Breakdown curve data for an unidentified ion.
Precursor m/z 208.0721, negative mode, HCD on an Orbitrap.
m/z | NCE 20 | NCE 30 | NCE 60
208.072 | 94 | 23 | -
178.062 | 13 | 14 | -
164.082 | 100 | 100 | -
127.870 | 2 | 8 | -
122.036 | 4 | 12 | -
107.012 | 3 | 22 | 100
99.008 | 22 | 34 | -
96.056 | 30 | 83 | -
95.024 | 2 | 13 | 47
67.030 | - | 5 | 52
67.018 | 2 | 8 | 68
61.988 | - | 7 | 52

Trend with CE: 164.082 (C8H10N3O-) dominant early, 107.012 (C4HN3O-) dominant late.
Note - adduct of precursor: [M-H]-. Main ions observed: 178.062 C8H8N3O2-; 164.082 C8H10N3O-; 122.036 C5H4N3O-; 107.012 C4HN3O-; 99.008 C4H3O3-; 96.056 C4H6N3-; 67.030 C3H3N2-; 67.018 C4H3O-. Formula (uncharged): C9H11N3O3. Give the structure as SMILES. Cn1cc(N2CC(C(=O)O)CC2=O)cn1.
